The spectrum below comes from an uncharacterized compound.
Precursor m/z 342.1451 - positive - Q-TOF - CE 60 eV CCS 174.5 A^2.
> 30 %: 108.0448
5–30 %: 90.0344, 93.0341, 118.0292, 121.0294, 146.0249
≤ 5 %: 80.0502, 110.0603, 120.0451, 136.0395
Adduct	[M+H]+
Fragments	146.0249 C8H4NO2+, 121.0294 C7H5O2+, 108.0448 C6H6NO+
Formula	C18H19N3O4
Smiles	Cn1c(C(=O)Nc2ccc(C(=O)N3CCOCC3)cc2)cccc1=O
